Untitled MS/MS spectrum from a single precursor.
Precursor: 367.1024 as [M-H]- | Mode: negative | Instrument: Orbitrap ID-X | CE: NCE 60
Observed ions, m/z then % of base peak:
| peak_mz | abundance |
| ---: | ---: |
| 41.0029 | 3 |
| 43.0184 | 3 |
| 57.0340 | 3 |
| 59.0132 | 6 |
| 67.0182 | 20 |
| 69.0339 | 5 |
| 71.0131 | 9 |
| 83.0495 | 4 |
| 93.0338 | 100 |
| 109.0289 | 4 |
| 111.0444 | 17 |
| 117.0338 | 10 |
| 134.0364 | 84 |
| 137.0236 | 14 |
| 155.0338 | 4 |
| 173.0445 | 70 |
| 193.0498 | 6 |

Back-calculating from [M-H]-, 367.1024 + 1.0073 yields a neutral mass of 368.1097 Da.
67 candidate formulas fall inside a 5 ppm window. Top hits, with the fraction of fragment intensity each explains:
C11H21N4O8P -0.1 ppm, 100%
C18H21FO5S +0.8 ppm, 100%
C10H17FN6O8 +1.3 ppm, 100%
C16H23F3O2S2 +1.4 ppm, 100%
C17H20O9 -2.9 ppm, 100%
Result: C17H20O9 (-2.9 ppm, RDBE 8). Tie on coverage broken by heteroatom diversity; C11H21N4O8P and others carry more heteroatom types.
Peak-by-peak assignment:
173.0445 C7H9O5-, loss of C10H10O4
137.0236 C7H5O3-, loss of C10H14O6
134.0364 C8H6O2-, loss of C9H13O7
117.0338 C8H5O-, loss of C9H14O8
111.0444 C6H7O2-, loss of C11H12O7
93.0338 C6H5O-, loss of C11H14O8
67.0182 C4H3O-, loss of C13H16O8
Fragment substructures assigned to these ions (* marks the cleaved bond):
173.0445 *C1C(O)CC(O)(C(=O)O)CC1O
134.0364 *C=Cc1ccc(O)c(O*)c1
117.0338 *C=Cc1ccc(O)c(*)c1
111.0444 *Oc1cc(*)ccc1O
Metabolite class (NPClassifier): Shikimates and Phenylpropanoids / Phenylpropanoids (C6-C3)
Occurrence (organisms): Coffea canephora, Coffea arabica
Everything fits 4-Feruloylquinic acid, C17H20O9, SMILES COc1cc(C=CC(=O)OC2C(O)CC(O)(C(=O)O)CC2O)ccc1O.
Chiral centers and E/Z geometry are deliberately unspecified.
